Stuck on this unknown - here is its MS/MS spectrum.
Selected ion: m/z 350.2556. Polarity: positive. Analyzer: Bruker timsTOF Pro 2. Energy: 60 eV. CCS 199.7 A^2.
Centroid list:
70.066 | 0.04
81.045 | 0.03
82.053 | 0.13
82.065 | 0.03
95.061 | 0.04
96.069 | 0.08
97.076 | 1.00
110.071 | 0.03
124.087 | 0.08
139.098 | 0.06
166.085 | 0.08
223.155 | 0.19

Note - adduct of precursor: [M+H]+
Annotated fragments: 223.155 C11H19N4O+, 139.098 C6H11N4+, 124.087 C6H10N3+, 97.076 C5H9N2+, 96.069 C5H8N2+, 95.061 C5H7N2+, 82.053 C4H6N2+, 70.066 C4H8N+
Loss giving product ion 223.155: C7H13NO
Best-fit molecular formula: C18H31N5O2
Equivalents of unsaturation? 6
functional_groups: amide, tertiary amine, aniline nitrogen, piperidine, piperazine
Molecular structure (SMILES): CC1CCCCN1C(=O)CN1CCN(c2noc(C(C)(C)C)n2)CC1
So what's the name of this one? 2-[4-(5-tert-butyl-1,2,4-oxadiazol-3-yl)piperazin-1-yl]-1-(2-methylpiperidin-1-yl)ethan-1-one
